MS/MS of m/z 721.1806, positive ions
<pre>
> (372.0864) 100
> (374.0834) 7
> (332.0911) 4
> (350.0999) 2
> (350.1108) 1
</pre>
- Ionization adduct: [2M+Na]+
- What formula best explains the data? C15H18F3NO3S
- Formula, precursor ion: C30H36F6N2NaO6S2+
- Instrument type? Bruker timsTOF Pro 2
- Collision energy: 40 eV
- CCS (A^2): 255.9
